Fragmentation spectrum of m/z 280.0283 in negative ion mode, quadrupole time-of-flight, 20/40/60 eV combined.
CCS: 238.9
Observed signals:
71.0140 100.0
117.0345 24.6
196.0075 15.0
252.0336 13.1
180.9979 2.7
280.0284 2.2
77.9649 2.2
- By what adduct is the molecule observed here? [M-H]-
- Suggest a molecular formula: C12H11NO5S
- Functional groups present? carboxylic acid, sulfonamide, benzene ring, furan
- Structure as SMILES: O=C(O)C1CCN1S(=O)(=O)c1cc2ccccc2o1
